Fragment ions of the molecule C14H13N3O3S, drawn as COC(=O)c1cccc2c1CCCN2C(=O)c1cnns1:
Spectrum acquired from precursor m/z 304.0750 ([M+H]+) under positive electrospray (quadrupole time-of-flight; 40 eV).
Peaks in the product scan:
strong (>30%): 190.050 [C10H8NO3+] 158.061 [C10H8NO+] 130.066 [C9H8N+] 186.056 [C11H8NO2+] 160.040 [C9H6NO2+]
medium (5-30%): 142.066 [C10H8N+] 104.050 [C7H6N+] 202.033 115.054 [C9H7+] 216.047 184.077 156.082 132.044 [C8H6NO+] 168.045 [C11H6NO+] 132.081 [C9H10N+] 172.076 [C11H10NO+]
Ion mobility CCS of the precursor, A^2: 170.1
